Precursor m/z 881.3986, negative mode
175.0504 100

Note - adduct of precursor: [M-H]-. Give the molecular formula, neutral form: C49H54N8O8. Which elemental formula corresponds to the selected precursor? C49H53N8O8-. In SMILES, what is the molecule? COCC1CC(c2ncc(-c3ccc4c(c3)COc3cc5c(ccc6[nH]c(C7CCC(C)N7C(=O)C(NC(=O)OC)C(C)C)nc65)cc3-4)[nH]2)N(C(=O)C(NC(=O)OC)c2ccccc2)C1. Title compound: Velpatasvir. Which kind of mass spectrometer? Orbitrap ID-X. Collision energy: NCE 30.
